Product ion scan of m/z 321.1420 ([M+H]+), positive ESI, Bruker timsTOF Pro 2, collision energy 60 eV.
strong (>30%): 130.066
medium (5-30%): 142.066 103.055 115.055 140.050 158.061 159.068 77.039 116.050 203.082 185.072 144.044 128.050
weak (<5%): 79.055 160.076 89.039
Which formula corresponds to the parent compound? C17H18F2N2O2. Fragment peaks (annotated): 142.066 C7H9FNO+; 140.050 C7H7FNO+; 130.066 C6H9FNO+. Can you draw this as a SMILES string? Cc1c(C(=O)NCC2C(C)(C)C2(F)F)c2ccccc2[nH]c1=O.
